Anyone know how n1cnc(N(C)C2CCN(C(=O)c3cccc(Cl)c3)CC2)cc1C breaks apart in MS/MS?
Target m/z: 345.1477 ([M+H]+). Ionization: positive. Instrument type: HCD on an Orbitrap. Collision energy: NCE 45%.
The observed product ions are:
(138.9941,1.00)|(124.0865,0.65)|(222.0681,0.19)|(345.1480,0.11)|(80.0491,0.04)|(168.0209,0.03)|(152.0258,0.02)
